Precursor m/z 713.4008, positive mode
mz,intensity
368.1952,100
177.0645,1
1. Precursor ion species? [2M+Na]+
2. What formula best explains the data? C19H27N3O3
3. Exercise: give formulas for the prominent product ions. 368.1952 C19H27N3NaO3+
4. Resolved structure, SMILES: CC1CCNC(=O)C1NC(=O)NCc1ccccc1OC1CCCC1
5. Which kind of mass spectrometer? Bruker timsTOF Pro 2
6. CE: 40 eV
7. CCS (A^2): 264.3
